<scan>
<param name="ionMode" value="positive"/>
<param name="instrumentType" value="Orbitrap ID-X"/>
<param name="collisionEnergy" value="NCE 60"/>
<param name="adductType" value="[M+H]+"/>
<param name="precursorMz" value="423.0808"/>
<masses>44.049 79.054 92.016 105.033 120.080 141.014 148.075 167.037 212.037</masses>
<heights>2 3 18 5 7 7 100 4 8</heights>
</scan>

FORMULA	C19H16F2N2O5S
SMILES	CN(C)S(=O)(=O)c1ccc(C(=O)OCc2cc(-c3ccc(F)cc3F)on2)cc1
